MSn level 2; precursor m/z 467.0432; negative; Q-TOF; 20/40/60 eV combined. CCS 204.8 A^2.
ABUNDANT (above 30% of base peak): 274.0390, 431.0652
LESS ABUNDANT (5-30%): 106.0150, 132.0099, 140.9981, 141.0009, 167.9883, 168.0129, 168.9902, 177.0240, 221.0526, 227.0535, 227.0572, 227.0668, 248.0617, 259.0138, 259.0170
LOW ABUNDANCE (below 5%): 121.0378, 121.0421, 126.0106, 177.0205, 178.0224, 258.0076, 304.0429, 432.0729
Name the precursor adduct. [M+Cl]-. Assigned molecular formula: C20H18Cl2N4O3. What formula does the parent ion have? C20H18Cl3N4O3-. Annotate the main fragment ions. 432.0729 C20H18Cl2N4O3-; 431.0652 C20H17Cl2N4O3-; 274.0390 C13H9ClN3O2-; 258.0076 C12H5ClN3O2-; 132.0099 C7H2NO2-. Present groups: amide; methoxy; benzene ring; pyrazole; aryl chloride. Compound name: N-(5-chloro-2-methoxyphenyl)-2-{1-[1-(3-chlorophenyl)-1H-pyrazol-4-yl]-N-methylformamido}acetamide. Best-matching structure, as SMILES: COc1ccc(Cl)cc1NC(=O)CN(C)C(=O)c1cnn(-c2cccc(Cl)c2)c1.
